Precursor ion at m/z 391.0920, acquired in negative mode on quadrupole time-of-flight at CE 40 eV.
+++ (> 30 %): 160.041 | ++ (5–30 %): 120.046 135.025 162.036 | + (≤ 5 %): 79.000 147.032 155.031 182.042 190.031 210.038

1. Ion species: [M-H]-
2. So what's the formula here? C19H15F3N2O4
3. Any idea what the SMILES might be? O(CC(F)(F)F)c1cccc(CNC(=O)c2ccc3c(c2)C(=O)N(C)C3=O)c1
